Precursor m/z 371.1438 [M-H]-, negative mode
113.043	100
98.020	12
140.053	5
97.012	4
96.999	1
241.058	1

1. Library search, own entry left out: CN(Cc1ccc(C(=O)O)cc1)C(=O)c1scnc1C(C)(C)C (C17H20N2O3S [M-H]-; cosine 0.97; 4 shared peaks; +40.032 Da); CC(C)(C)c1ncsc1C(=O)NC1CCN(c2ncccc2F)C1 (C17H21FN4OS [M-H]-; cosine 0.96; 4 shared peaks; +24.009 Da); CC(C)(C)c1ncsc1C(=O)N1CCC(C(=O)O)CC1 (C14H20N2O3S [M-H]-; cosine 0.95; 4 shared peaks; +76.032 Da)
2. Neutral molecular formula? C20H24N2O3S
3. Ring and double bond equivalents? 10
4. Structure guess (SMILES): CC(C)(C)c1ncsc1C(=O)N1CCC(C(=O)O)(c2ccccc2)CC1
5. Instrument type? Bruker timsTOF Pro 2
6. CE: 60 eV
7. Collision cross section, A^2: 194.8
